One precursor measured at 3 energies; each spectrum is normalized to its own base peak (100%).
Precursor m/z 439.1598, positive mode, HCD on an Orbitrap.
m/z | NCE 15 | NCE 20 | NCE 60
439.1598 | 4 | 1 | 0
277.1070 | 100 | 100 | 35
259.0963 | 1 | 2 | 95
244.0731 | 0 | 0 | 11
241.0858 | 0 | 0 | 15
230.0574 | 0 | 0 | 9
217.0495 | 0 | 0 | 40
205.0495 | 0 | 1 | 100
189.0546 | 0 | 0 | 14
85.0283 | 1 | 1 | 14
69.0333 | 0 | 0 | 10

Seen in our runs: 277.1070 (C15H17O5+) tops the low-energy scan, 205.0495 (C11H9O4+) tops the high-energy scan.
- Which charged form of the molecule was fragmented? [M+H]+
- Formula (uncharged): C21H26O10
- Structure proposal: Cc1cc(=O)c2c(O)c3c(cc2o1)OC(C)(C)C(OC1OC(CO)C(O)C(O)C1O)C3
- Name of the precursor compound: sec-o-Glucosylhamaudol
- Which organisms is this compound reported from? Saposhnikovia divaricata, Angelica japonica, Angelica genuflexa
